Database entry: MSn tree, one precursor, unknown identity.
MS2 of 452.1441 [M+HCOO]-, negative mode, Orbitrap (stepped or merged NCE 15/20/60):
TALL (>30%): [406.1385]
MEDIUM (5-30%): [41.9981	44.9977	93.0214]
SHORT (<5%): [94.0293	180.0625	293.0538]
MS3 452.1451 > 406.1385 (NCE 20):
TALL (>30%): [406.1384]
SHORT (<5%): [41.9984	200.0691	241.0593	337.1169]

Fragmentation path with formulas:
C21H21F3N3O5- -(CH2O2)-> C20H19F3N3O3-
formula	C20H20F3N3O3
smiles	CC(C)Oc1cncc(C(=O)N2CCNC(=O)C2c2ccc(C(F)(F)F)cc2)c1
